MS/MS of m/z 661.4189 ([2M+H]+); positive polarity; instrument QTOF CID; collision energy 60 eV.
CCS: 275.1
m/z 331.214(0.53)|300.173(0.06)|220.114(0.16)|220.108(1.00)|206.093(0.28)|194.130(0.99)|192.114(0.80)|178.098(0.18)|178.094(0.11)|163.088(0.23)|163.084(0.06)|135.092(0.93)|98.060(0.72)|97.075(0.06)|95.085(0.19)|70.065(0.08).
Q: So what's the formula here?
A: C18H26N4O2
Q: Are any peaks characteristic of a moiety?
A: 70.065 = pyrrolinium (proline/pyrrolidine immonium)
Q: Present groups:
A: amide; lactam; pyrazole
Q: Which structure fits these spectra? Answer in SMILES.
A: C1(=O)CC(C(=O)NCC2=CCCCC2)C(c2cnn(C)c2C)N1C
